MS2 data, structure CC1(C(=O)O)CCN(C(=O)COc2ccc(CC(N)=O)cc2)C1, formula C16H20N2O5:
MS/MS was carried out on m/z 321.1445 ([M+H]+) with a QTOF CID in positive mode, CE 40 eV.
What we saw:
```
142.087 / 100 = C7H12NO2+
126.092 / 56 = C7H12NO+
170.082 / 52 = C8H12NO3+
128.072 / 31 = C6H10NO2+
119.049 / 29 = C8H7O+
84.081 / 21 = C5H10N+
147.046 / 20 = C9H7O2+
121.065 / 15 = C8H9O+
141.056 / 15 = C7H9O3+
82.065 / 15 = C5H8N+
164.071 / 13 = C9H10NO2+
162.066 / 11
91.054 / 8 = C7H7+
140.071 / 7 = C7H10NO2+
130.066 / 6 = C9H8N+
130.086 / 6 = C6H12NO2+
```
